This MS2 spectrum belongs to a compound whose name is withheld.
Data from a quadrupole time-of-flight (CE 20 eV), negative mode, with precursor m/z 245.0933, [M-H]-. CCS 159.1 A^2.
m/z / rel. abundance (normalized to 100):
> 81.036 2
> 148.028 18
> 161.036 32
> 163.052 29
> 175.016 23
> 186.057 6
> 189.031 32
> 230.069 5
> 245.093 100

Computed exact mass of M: 246.1004. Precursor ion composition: C13H13N2O3-. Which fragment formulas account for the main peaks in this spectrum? 189.031 C9H5N2O3-; 163.052 C8H7N2O2-; 161.036 C8H5N2O2-. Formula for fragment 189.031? C9H5N2O3-. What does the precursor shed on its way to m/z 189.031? C4H8. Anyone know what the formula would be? C13H14N2O3. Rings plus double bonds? 8. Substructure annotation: amide, benzene ring. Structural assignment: c1(=O)oc2cc(NC(=O)CCC=C)ccc2n1C.
